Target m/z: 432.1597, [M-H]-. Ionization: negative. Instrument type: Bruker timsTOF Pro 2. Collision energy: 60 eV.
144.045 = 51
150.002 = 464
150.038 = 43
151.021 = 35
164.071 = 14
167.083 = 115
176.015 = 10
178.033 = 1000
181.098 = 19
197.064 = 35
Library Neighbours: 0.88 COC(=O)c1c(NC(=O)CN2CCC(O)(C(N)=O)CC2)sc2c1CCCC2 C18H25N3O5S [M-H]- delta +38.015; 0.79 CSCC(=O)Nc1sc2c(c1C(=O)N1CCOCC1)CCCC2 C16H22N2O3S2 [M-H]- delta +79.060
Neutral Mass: 433.1671
Formula: C21H27N3O5S
Precursor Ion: C21H26N3O5S-
Fragments: 197.064 C10H13O2S-, 178.033 C9H8NOS-, 167.083 C8H11N2O2-, 151.021 C8H7OS-, 150.038 C8H8NS-, 150.002 C7H4NOS-
Smiles: C1CCCC2(C1)NC(=O)N(CC(=O)Nc1sc3c(c1C(=O)OCC)CCCC3)C2=O
